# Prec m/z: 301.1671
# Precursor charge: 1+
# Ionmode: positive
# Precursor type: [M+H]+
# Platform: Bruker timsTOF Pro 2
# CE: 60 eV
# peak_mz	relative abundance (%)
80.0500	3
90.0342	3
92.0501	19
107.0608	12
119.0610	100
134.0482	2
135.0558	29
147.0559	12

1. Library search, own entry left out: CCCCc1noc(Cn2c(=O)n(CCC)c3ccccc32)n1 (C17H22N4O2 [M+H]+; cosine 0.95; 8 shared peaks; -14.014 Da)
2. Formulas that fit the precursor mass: C16H20N4O2 (+4.0 ppm), C8H25ClN8S (-4.4 ppm), C11H18F2N8 (-8.1 ppm); 25 CHNOPSFCl formulas within 10 ppm
3. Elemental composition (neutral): C16H20N4O2
4. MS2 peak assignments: 147.0559 C8H7N2O+; 135.0558 C7H7N2O+; 119.0610 C7H7N2+; 107.0608 C6H7N2+
5. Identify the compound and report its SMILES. CCCc1noc(Cn2c(=O)n(CCC)c3ccccc32)n1
